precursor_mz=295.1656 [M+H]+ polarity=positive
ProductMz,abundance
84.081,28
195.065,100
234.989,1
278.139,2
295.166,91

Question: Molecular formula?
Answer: C15H22N2O4
Question: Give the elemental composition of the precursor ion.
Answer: C15H23N2O4+
Question: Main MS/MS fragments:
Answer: 195.065 C10H11O4+, 84.081 C5H10N+
Question: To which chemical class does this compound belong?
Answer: Anisoles
Question: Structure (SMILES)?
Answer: COc1cc(C(=O)NC2CCCNC2)cc(OC)c1OC
Question: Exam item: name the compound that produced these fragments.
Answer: troxipide
Question: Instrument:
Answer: Orbitrap ID-X
Question: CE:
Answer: 20% (normalized)
